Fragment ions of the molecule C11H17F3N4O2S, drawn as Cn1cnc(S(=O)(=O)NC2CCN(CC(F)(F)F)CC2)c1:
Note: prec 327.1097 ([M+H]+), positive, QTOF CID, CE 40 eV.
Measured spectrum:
#|ProductMz|rel. int.
1|82.053|0.04
2|83.061|0.08
3|110.022|0.12
4|112.037|0.11
5|124.037|0.04
6|138.053|0.20
7|146.078|0.04
8|162.034|0.91
9|164.069|0.02
10|166.084|1.00
11|174.034|0.03
CCS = 172.4
